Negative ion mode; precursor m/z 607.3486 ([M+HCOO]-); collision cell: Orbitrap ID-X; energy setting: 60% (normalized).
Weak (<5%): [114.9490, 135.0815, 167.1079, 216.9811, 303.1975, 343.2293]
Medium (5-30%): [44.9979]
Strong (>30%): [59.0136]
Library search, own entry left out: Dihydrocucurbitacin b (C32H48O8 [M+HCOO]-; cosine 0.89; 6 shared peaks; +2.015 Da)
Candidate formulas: C32H50O8 (-0.3 ppm), C28H49F3N4O2S (-4.3 ppm), C27H54Cl2F2N2O3 (+4.3 ppm); 93 CHNOPSFCl formulas within 5 ppm
Which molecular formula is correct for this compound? C32H50O8
Chemical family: Cucurbitacins
Biosynthetic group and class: Terpenoids > Triterpenoids > Cucurbitane triterpenoids
Canonical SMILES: CC(=O)OC(C)(C)CCC(=O)C(C)(O)C1C(O)CC2(C)C3CC=C4C(CC(O)C(O)C4(C)C)C3(C)C(=O)CC12C
Compound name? Cucurbitacin IIa
Identify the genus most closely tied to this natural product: Hemsleya
